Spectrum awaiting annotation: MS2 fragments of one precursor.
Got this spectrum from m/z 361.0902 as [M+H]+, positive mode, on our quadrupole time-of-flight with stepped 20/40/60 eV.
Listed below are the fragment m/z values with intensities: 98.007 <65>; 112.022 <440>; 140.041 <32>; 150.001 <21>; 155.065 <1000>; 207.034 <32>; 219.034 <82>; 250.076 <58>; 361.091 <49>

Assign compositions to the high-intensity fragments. 250.076 C10H12N5OS+; 219.034 C9H7N4OS+; 155.065 C7H11N2S+; 112.022 C5H6NS+; 98.007 C4H4NS+
Best-fit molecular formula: C15H16N6OS2
Key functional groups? tertiary amine, thiophene, thiazole, pyrimidine
Report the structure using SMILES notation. Cn1c(=O)c2sccc2n2c(CN(C)CCc3nccs3)nnc12
